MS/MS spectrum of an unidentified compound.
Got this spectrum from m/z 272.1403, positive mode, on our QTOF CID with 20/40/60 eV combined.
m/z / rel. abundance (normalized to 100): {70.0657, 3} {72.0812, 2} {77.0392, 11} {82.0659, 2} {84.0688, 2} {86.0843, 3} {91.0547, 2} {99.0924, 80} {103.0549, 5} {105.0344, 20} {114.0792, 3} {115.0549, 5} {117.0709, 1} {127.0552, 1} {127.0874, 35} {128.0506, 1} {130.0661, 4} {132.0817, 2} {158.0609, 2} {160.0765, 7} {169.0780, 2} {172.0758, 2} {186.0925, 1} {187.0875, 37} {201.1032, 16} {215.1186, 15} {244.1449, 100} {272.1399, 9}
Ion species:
[M+H]+
Which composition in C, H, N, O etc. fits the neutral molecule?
C15H17N3O2
Compound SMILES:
CC1CN(Cc2cc(-c3ccccc3)on2)CC(=O)N1
